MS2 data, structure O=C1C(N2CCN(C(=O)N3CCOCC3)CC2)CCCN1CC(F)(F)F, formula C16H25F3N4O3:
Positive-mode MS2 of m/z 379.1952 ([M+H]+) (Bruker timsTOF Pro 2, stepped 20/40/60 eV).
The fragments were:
Strong: 292.1273 [C12H17F3N3O2+], 379.1962 [C16H26F3N4O3+]
Medium: 70.0292 [C3H4NO+], 84.0686 [C4H8N2+], 114.0556 [C5H8NO2+], 141.0665, 152.0687 [C6H9F3N+], 250.1164 [C10H15F3N3O+], 264.1321 [C11H17F3N3O+]
Weak: 83.0609 [C4H7N2+], 110.0217 [C3H3F3N+], 112.0634 [C5H8N2O+], 113.0714 [C5H9N2O+], 192.0876 [C8H11F3N2+], 223.1058 [C9H14F3N2O+], 248.1008 [C10H13F3N3O+]
